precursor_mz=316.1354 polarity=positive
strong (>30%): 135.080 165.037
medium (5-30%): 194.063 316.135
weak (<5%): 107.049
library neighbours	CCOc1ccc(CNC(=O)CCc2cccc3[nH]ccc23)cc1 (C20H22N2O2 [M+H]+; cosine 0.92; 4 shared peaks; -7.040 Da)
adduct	[M+H]+
candidate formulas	C13H21F4NOS (+0.4 ppm), C18H21NO2S (-3.7 ppm), C15H23Cl2N3 (+3.9 ppm); 24 CHNOPSFCl formulas within 5 ppm
formula	C18H21NO2S
fragments	194.063 C10H12NOS+, 165.037 C9H9OS+, 135.080 C9H11O+, 107.049 C7H7O+
smiles	CCOc1ccc(CNC(=O)c2cc3c(s2)CCCC3)cc1
instrument	Orbitrap ID-X
collision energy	NCE 15%
